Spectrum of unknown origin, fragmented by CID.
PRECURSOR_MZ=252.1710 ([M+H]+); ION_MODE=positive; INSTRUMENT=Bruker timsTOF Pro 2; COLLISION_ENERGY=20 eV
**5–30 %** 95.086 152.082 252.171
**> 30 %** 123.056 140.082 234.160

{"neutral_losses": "H2O (water) to 234.160", "formula": "C13H21N3O2", "smiles": "Cc1cc(C(=O)NCC2CCCCC2O)nn1C"}
